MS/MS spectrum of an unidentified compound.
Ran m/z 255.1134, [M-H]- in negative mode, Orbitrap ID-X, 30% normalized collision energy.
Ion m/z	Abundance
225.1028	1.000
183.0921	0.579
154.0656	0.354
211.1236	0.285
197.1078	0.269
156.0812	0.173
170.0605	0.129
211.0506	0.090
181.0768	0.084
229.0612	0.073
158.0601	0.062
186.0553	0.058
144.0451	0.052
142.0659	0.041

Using [M-H]-, the arithmetic 255.1134 + 1.0073 gives 256.1207 Da for M.
Candidate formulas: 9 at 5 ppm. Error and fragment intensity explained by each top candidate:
C7H20N4O4S +0.6 ppm, 32%
C15H16N2O2 -2.0 ppm, 98%
C6H18FN6O2P -2.4 ppm, 98%
C7H18ClFN6O -3.1 ppm, 41%
C8H13FN8O +4.1 ppm, 54%
Rather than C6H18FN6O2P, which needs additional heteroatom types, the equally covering C15H16N2O2 is selected (-2.0 ppm, RDBE 9).
The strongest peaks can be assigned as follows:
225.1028 C14H13N2O-, loss of formaldehyde (CH2O)
211.1236 C14H15N2-, loss of carbon dioxide (CO2)
211.0506 C12H7N2O2-, loss of C3H8
197.1078 C13H13N2-, loss of C2H2O2
183.0921 C12H11N2-, loss of C3H4O2
181.0768 C12H9N2-, loss of C3H6O2
170.0605 C11H8NO-, loss of C4H7NO
156.0812 C11H10N-, loss of C4H5NO2
154.0656 C11H8N-, loss of C4H7NO2
Substructure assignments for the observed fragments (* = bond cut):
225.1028 *CN1CCc2nc3ccccc3c(C(*)=O)c2C1
211.1236 *c1c2c(nc3ccccc13)CCN(CC)C2
197.1078 *CN1CCc2nc3ccccc3c(*)c2C1
183.0921 *c1c2c(nc3ccccc13)CCN(*)C2
Structure: CCN1CCc2nc3ccccc3c(C(=O)O)c2C1 (C15H16N2O2).
